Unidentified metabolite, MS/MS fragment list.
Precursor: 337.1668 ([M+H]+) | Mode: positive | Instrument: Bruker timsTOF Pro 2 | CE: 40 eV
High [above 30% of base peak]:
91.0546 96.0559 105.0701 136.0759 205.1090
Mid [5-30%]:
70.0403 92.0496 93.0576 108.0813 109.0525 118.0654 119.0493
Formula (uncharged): C19H20N4O2. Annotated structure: O=C(CCc1ccccc1)Nc1cccc(OCCn2cncn2)c1.
